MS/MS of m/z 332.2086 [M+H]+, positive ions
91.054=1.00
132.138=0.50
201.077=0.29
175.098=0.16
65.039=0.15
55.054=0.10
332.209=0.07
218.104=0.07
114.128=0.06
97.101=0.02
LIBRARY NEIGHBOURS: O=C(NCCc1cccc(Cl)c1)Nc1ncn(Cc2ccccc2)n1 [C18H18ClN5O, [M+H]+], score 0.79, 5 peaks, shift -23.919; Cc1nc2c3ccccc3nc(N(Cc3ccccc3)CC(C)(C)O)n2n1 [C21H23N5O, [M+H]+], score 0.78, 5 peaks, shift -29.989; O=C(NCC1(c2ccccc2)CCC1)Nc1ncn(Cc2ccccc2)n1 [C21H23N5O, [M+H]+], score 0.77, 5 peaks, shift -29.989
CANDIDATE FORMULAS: C12H28F3N5S (-1.3 ppm), C17H25N5O2 (+1.5 ppm), C14H29ClF3N3 (+3.4 ppm), C15H30N3O3P (-3.5 ppm); 9 CHNOPSFCl formulas within 5 ppm
FORMULA: C17H25N5O2
FRAGMENTS: 218.104 C10H12N5O+; 201.077 C10H9N4O+; 175.098 C9H11N4+; 132.138 C7H18NO+; 114.128 C7H16N+; 91.054 C7H7+; 65.039 C5H5+; 55.054 C4H7+
SMILES: CCC(CC)(CO)CNC(=O)Nc1ncn(Cc2ccccc2)n1
INSTRUMENT: Orbitrap ID-X, MSn scans merged into one pseudo-MS2
COLLISION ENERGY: merged NCE 20/30/40/60
